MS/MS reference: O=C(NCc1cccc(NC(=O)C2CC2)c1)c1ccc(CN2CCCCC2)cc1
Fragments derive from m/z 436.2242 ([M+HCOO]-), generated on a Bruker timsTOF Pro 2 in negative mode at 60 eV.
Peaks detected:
# dominant (> 30 %)
160.0772, 187.0868, 215.0823
# intermediate (5–30 %)
120.0449, 147.0543, 187.0958, 306.1347, 306.1386, 322.1901, 348.1721, 390.2221
# minor (≤ 5 %)
145.0400, 225.1025, 226.1116, 264.0949, 391.2125
